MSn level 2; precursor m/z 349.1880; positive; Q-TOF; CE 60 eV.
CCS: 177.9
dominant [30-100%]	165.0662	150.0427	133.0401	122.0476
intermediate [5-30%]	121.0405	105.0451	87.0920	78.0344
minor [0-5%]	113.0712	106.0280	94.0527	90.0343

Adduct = [M+H]+
Neutral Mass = 348.1798
Precursor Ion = C17H25N4O4+
Fragments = 165.0662 C8H9N2O2+; 150.0427 C7H6N2O2+; 122.0476 C6H6N2O+
Formula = C17H24N4O4
Rdbe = 8
Groups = amide; methoxy; urea; pyridine; piperazine
Smiles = COc1ccc(NC(=O)N2CCN(C(=O)C3CCCO3)CC2)c(C)n1
